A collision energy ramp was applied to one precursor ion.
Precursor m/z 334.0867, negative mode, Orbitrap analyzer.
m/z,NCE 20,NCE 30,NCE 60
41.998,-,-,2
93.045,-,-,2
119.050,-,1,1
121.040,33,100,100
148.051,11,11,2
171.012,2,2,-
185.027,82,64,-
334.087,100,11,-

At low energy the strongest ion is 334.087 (C15H16N3O4S-), but at high energy 121.040 (C6H5N2O-) outgrows it.
Q: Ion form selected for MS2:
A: [M-H]-
Q: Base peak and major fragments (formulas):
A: 185.027 C8H9O3S-; 148.051 C7H6N3O-; 121.040 C6H5N2O-
Q: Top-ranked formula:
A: C15H17N3O4S
Q: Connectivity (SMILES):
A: O=S(=O)(c1cc(C)ccc1OC)N1CCc2nc[nH]c(=O)c2C1
